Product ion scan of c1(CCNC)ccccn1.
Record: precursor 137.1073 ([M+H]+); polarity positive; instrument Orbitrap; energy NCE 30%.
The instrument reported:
# STRONG [above 30% of base peak]
44.049; 94.065
# MEDIUM [5-30%]
106.065
# WEAK [below 5%]
137.107
